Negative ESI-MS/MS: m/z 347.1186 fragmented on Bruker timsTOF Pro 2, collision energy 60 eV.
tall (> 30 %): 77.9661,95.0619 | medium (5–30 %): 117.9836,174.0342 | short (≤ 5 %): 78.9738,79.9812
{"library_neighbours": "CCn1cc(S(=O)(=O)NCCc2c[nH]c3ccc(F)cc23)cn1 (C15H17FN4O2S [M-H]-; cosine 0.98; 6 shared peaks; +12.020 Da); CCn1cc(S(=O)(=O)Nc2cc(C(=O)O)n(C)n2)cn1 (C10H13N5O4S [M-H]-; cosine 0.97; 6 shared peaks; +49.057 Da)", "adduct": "[M-H]-", "candidate_formulas": "C16H20N4O3S (+0.8 ppm), C9H23ClFN6O3P (+4.9 ppm), C15H22ClF5O (-5.9 ppm), C12H20N4O8 (-6.4 ppm), C10H25ClN4O5S (+7.1 ppm); 85 CHNOPSFCl formulas within 10 ppm", "formula": "C16H20N4O3S", "fragments": "174.0342 C5H8N3O2S-, 95.0619 C5H7N2-, 77.9661 NO2S-", "rdbe": "9", "smiles": "CCn1cc(S(=O)(=O)NC(CO)Cc2c[nH]c3ccccc23)cn1"}
